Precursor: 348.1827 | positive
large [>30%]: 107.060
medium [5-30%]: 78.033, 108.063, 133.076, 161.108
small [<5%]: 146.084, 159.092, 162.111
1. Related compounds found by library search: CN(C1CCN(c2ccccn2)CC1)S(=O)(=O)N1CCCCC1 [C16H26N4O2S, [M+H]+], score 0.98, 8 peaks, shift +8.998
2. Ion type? [M+H]+
3. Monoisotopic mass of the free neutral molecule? 347.1746
4. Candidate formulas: C12H23ClFN9 (+1.5 ppm), C20H21N5O (+2.3 ppm), C18H26N3O2P (-2.4 ppm), C17H25N5OS (-7.4 ppm); 39 CHNOPSFCl formulas within 10 ppm
5. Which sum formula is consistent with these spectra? C20H21N5O
6. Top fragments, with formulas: 161.108 C10H13N2+; 133.076 C8H9N2+; 107.060 C6H7N2+; 78.033 C5H4N+
7. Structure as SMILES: CN(C(=O)c1cnc2ccccc2n1)C1CCN(c2ccccn2)CC1
8. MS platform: Bruker timsTOF Pro 2
9. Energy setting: 40 eV
10. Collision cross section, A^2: 186.9
